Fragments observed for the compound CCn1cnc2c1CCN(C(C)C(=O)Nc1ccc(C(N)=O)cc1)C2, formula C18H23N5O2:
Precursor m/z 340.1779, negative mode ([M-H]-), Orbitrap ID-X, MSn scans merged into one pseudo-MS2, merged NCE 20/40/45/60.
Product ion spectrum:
41.998	501	CNO-
65.040	21	C5H5-
90.035	31	C6H4N-
92.051	993	C6H6N-
117.046	670	C7H5N2-
131.038	41	C8H5NO-
135.056	802	C7H7N2O-
146.061	29	C9H8NO-
156.033	27	C9H4N2O-
161.036	309	C8H5N2O2-
174.043	70	C9H6N2O2-
189.067	196	C10H9N2O2-
218.094	185	C11H12N3O2-
340.178	999	C18H22N5O2-
